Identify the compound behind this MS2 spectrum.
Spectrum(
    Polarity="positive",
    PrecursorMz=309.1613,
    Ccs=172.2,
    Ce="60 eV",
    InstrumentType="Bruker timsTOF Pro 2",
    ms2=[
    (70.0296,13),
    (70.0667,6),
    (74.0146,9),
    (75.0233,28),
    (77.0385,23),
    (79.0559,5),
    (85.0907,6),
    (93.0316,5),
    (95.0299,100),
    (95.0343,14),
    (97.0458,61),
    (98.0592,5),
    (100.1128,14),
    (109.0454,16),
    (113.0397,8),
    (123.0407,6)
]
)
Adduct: [M+H-NH3]+
Neutral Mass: 325.1802
Precursor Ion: C16H22FN2O3+
Fragments: 97.0458 C6H6F+, 95.0299 C6H4F+, 75.0233 C6H3+
Diagnostic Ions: 109.0454 = fluorobenzyl, 77.0385 = phenyl
Formula: C16H24FN3O3
Rdbe: 6
Groups: amide; urea; benzene ring; aryl fluoride
Smiles: CC(NC(N)=O)C(=O)NC(COc1ccccc1F)C(C)(C)C
